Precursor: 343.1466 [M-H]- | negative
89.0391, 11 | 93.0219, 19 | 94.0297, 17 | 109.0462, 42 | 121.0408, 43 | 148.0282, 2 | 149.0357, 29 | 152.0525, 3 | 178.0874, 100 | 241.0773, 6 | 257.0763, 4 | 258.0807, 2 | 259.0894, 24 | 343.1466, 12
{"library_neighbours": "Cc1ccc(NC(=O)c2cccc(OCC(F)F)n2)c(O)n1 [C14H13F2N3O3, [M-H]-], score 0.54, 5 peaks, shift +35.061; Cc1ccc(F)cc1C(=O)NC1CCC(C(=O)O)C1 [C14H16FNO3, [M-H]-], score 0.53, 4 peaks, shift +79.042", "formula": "C19H21FN2O3", "fragments": "259.0894 C14H12FN2O2-, 178.0874 C10H12NO2-, 149.0357 C7H5N2O2-, 121.0408 C6H5N2O-, 109.0462 C7H6F-", "smiles": "Cc1ccc(C(=O)NCc2ccnc(OC3CCOCC3)c2)cc1F", "name": "3-fluoro-4-methyl-N-{[2-(oxan-4-yloxy)pyridin-4-yl]methyl}benzamide", "instrument": "Bruker timsTOF Pro 2", "collision_energy": "40 eV", "ccs": "196.7"}
